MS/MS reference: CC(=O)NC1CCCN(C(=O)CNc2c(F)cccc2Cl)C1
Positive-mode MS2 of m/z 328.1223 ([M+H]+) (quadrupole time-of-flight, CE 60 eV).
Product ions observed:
158.0174;100% = C7H6ClFN+
84.0808;50% = C5H10N+
111.0002;36% = C6H4Cl+
95.0295;27% = C6H4F+
102.0342;21% = C7H4N+
75.0228;14% = C6H3+
122.0404;6% = C7H5FN+
123.0440;4%
126.0921;4% = C7H12NO+
74.0152;4%
138.0109;3% = C7H5ClN+
139.0062;3%
129.9986;3% = C6H4ClF+
130.0402;2%
